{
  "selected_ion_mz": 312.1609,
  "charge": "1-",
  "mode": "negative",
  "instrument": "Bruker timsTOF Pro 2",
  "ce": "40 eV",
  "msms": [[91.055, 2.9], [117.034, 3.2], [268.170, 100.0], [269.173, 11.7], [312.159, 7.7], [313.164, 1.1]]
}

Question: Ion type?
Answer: [M-H]-
Question: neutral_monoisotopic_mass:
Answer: 313.1678
Question: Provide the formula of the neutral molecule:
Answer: C19H23NO3
Question: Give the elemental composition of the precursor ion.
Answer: C19H22NO3-
Question: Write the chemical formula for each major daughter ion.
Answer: 268.170 C18H22NO-, 117.034 C8H5O-
Question: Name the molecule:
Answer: 3-(2-{4-azatricyclo[4.3.1.1,3,8]undecan-4-yl}-2-oxoethyl)benzoic acid
Question: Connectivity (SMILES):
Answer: O=C(O)c1cccc(CC(=O)N2CC3CC4CC(C3)CC2C4)c1
